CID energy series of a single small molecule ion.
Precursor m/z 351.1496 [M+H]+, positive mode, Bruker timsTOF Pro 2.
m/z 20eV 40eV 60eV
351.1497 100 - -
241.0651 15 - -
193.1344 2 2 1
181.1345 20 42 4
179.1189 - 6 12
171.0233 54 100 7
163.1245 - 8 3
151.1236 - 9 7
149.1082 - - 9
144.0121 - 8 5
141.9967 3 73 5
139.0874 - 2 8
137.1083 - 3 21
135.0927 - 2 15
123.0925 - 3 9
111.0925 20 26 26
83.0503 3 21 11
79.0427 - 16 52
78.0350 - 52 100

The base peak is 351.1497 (C16H23N4O3S+) when the collision energy is low and 78.0350 (C5H4N+) when it is high.
Q: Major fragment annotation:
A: 241.0651 C10H13N2O3S+; 181.1345 C10H17N2O+; 179.1189 C10H15N2O+; 141.9967 C5H4NO2S+; 137.1083 C8H13N2+; 135.0927 C8H11N2+; 111.0925 C6H11N2+; 83.0503 C5H7O+
Q: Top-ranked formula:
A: C16H22N4O3S
Q: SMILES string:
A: Cn1nc(C)c(C2OCCC2CNS(=O)(=O)c2cccnc2)c1C
